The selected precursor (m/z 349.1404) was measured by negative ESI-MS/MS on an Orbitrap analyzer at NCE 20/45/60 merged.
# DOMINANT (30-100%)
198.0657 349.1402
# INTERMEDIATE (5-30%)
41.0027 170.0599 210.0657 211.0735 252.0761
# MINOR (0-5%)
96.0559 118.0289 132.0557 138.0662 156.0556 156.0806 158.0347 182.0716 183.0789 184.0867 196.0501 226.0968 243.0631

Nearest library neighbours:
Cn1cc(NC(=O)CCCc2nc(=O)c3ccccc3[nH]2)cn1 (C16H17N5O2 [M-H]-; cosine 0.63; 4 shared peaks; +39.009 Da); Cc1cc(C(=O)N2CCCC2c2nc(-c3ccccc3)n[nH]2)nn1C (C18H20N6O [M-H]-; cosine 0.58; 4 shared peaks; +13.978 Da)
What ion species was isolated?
[M-H]-
Neutral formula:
C18H18N6O2
Ring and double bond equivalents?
13
Can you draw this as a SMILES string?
c1cccc2[nH]n3c(=O)c(CCC(=O)Nc4cnn(C)c4)c(C)nc3c12
Name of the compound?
EiM08-38283
